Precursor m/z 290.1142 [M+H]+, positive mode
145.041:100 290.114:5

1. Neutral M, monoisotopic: 289.1063
2. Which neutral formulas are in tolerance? C14H21ClFNS (+0.7 ppm), C14H15N3O4 (+2.3 ppm), C10H22F2NO2PS (-2.7 ppm), C12H20NO5P (-3.4 ppm); 33 CHNOPSFCl formulas within 10 ppm
3. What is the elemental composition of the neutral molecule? C14H15N3O4
4. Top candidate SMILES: O=C(O)CC1CN(C(=O)c2cnn3ccccc23)CCO1
5. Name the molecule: 2-(4-{pyrazolo[1,5-a]pyridine-3-carbonyl}morpholin-2-yl)acetic acid
6. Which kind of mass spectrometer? Bruker timsTOF Pro 2
7. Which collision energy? 20 eV
8. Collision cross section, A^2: 161.8
